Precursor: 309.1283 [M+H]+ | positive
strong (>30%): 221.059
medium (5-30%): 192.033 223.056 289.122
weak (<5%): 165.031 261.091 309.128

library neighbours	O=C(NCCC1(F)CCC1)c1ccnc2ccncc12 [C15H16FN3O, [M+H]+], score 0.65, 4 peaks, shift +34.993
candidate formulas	C13H25O4PS (-0.3 ppm), C12H21FN2O4S (+1.4 ppm), C15H18ClFN4 (+2.0 ppm), C9H20ClF3N4O2 (-5.4 ppm), C12H24N2O3S2 (-5.9 ppm); 39 CHNOPSFCl formulas within 10 ppm
formula	C15H18ClFN4
smiles	c1ccc(Cl)c(-c2nnc(N3CCC(C)(F)CC3)n2C)c1
name	1-[5-(2-chlorophenyl)-4-methyl-4H-1,2,4-triazol-3-yl]-4-fluoro-4-methylpiperidine
instrument	Bruker timsTOF Pro 2
collision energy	40 eV
